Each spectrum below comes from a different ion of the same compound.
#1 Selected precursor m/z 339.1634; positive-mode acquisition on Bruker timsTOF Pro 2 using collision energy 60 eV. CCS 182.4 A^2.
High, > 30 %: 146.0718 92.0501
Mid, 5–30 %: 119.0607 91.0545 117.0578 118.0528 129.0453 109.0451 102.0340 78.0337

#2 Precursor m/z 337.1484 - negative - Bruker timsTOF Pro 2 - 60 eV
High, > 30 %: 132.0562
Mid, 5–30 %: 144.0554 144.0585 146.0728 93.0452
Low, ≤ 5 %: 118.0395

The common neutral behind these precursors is 338.1561 from 339.1634 as [M+H]+; 338.1557 from 337.1484 as [M-H]-.
1. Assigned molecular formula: C16H20F2N4O2
2. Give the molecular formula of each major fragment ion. from the [M+H]+ precursor, 146.0718 C8H8N3+, 129.0453 C8H5N2+, 109.0451 C7H6F+
3. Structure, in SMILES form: Cc1nn(CC(=O)NCC2(O)CCC(F)(F)CC2)c2ncccc12
